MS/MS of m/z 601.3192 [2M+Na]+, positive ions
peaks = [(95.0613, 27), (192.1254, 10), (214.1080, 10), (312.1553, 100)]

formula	C13H19N7O
fragments	312.1553 C13H19N7NaO+, 192.1254 C9H14N5+, 95.0613 C5H7N2+
smiles	CCc1nc(C2CCCN2Cc2nnnn2C2CC2)no1
instrument	Bruker timsTOF Pro 2
collision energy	stepped 20/40/60 eV
ccs	232.6
